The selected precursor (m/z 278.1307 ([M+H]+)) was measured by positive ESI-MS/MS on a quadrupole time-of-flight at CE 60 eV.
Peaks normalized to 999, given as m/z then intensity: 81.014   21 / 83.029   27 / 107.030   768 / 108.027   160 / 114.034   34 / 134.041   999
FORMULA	C14H16FN3O2
RDBE	8
SMILES	CC1OCCN(Cc2ccc(C#N)c(F)c2)C1C(N)=O
